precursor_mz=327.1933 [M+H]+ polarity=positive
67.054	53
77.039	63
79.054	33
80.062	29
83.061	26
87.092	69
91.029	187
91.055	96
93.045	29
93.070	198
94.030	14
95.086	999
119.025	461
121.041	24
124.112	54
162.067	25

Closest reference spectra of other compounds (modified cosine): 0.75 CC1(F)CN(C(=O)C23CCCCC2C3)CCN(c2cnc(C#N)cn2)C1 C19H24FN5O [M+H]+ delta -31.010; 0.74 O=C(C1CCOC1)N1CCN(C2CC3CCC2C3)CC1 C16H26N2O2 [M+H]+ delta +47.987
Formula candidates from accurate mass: C17H22N6O (+1.6 ppm), C15H27N4O2P (-3.5 ppm), C17H27FN2OS (+9.8 ppm); 33 CHNOPSFCl formulas within 10 ppm
Q: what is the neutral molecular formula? C17H22N6O
Structure, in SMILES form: O=C(c1ccc2nnnn2c1)N1CCN(C2CC3CCC2C3)CC1
Which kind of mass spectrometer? Bruker timsTOF Pro 2
Energy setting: 60 eV
CCS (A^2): 184.7
